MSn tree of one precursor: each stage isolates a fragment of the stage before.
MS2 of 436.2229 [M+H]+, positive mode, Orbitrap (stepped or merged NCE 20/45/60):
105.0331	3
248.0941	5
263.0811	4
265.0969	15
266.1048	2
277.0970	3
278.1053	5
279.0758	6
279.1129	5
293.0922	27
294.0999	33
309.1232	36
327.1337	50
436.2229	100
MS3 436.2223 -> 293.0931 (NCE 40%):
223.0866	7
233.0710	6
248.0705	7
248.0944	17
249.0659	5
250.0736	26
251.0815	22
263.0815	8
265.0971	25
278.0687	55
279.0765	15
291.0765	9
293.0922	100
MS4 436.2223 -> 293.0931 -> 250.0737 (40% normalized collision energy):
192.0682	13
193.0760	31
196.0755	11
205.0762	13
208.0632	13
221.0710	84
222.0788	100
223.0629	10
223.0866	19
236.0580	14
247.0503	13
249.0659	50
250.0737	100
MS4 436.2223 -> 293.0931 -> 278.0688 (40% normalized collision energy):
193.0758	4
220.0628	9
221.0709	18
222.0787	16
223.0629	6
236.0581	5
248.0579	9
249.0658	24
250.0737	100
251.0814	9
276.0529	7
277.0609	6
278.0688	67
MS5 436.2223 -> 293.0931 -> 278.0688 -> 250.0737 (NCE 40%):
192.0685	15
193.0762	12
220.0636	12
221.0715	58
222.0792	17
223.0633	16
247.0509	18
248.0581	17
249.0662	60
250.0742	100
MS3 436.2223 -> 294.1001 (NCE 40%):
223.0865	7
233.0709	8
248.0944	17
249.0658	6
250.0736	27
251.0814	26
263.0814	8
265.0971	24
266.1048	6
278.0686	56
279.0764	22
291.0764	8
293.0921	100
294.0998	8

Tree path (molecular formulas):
C25H30N3O4+ -(C8H17NO)-> C17H13N2O3+ -(C2H3O)-> C15H10N2O2+
C25H30N3O4+ -(C8H17NO)-> C17H13N2O3+ -(CH3)-> C16H10N2O3+ -(CO)-> C15H10N2O2+
C25H30N3O4+ -(C8H16NO)-> C17H14N2O3+
formula: C25H29N3O4
name: 6,7-DIMETHOXY-N-(4-METHOXYPHENYL)-2-(3-METHYLPIPERIDINE-1-CARBONYL)QUINOLIN-4-AMINE
smiles: COc1ccc(Nc2cc(C(=O)N3CCCC(C)C3)nc3cc(OC)c(OC)cc23)cc1
